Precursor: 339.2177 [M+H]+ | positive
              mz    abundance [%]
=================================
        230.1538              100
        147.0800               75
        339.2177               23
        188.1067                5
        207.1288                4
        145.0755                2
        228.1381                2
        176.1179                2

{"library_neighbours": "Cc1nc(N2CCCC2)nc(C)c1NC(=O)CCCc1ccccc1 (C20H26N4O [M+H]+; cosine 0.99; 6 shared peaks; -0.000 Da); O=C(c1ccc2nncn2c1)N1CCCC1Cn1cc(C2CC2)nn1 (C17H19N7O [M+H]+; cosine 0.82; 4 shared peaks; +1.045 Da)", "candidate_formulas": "C10H24F2N10O (+0.5 ppm), C20H26N4O (-0.7 ppm), C19H30O5 (+3.3 ppm), C17H27FN4O2 (-4.1 ppm); 12 CHNOPSFCl formulas within 5 ppm", "formula": "C20H26N4O", "fragments": "230.1538 C15H20NO+, 188.1067 C12H14NO+, 147.0800 C10H11O+", "rdbe": "10", "smiles": "CN(c1ccncn1)C1CCN(CCc2ccc3c(c2)CCO3)CC1", "instrument": "Orbitrap ID-X", "collision_energy": "NCE 30%"}
